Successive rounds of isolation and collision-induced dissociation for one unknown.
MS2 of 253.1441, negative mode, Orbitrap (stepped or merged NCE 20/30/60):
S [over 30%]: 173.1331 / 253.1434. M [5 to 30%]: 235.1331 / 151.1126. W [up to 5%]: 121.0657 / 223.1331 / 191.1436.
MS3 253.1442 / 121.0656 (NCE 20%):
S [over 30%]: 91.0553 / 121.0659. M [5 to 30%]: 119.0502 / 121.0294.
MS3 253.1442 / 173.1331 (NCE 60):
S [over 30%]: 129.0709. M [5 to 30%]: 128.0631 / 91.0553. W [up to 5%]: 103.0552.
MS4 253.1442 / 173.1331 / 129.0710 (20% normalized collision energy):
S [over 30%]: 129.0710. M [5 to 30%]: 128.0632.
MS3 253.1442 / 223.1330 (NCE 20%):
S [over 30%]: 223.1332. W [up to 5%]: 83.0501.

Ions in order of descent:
C14H21O4-, minus C6H12O3 gives C8H9O-
C14H21O4-, minus CH4O4 gives C13H17-, minus C3H8 gives C10H9-
C14H21O4-, minus CH2O gives C13H19O3-
adduct	[M-H]-
formula	C14H22O4
np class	Terpenoids / Sesquiterpenoids / Cadinane sesquiterpenoids
smiles	C(=O)(O)C(=CC1C=C(CO)CCC1C(C)C)CO
name	Gliocladic acid
